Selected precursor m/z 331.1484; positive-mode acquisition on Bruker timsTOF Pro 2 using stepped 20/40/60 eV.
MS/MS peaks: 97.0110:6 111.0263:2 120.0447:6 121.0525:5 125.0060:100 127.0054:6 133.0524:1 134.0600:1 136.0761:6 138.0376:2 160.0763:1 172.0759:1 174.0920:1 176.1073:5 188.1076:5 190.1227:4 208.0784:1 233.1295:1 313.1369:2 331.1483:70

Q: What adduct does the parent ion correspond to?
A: [M+H]+
Q: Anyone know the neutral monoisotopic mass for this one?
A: 330.1402
Q: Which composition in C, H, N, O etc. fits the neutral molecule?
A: C18H22N2O2S
Q: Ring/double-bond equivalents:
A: 9
Q: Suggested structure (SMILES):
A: COc1ccccc1N1CCC(CNC(=O)c2ccc(C)s2)C1
